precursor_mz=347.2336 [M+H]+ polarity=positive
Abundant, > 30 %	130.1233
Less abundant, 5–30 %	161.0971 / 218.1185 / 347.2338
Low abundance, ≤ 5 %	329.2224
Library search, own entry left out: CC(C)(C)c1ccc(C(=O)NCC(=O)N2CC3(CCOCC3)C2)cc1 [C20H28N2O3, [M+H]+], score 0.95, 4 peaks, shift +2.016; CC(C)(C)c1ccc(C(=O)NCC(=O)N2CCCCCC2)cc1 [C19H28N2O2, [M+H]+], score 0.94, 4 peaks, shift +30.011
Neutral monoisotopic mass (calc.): 346.2256
What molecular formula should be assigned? C20H30N2O3
Assign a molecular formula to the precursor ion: C20H31N2O3+
Determine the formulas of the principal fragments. 329.2224 C20H29N2O2+, 218.1185 C13H16NO2+, 161.0971 C11H13O+, 130.1233 C7H16NO+
From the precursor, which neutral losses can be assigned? H2O (water) to 329.2224
Which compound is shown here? 4-tert-butyl-N-{2-[2-ethyl-3-(hydroxymethyl)pyrrolidin-1-yl]-2-oxoethyl}benzamide
Tentative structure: CCC1C(CO)CCN1C(=O)CNC(=O)c1ccc(C(C)(C)C)cc1
MS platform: Bruker timsTOF Pro 2
Which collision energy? 20 eV
CCS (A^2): 197.2
